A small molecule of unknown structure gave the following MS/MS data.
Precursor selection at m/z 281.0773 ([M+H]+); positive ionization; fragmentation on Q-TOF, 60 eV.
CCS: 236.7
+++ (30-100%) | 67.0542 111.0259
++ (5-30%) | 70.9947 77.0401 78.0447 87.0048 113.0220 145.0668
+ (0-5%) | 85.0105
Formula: C13H16N2OS2
Smiles: Cc1ccsc1CNC(=O)NCc1sccc1C
